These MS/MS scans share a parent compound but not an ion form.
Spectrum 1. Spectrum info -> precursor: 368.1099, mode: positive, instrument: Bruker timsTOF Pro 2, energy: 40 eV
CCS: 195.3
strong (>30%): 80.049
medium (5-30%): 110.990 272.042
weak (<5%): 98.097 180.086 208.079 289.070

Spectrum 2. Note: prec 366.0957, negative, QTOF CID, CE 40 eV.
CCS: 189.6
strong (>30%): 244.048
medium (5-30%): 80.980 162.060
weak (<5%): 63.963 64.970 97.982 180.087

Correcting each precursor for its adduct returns 367.1026 from 368.1099 as [M+H]+, 367.1030 from 366.0957 as [M-H]-.
1. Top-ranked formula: C16H21N3O3S2
2. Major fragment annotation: from the [M+H]+ precursor, 272.042 C11H14NO3S2+; 110.990 C5H3OS+; 98.097 C6H12N+; 80.049 C5H6N+
3. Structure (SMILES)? CC1CCN(S(=O)(=O)c2ccc(C(=O)NCc3ccc[nH]3)s2)CC1
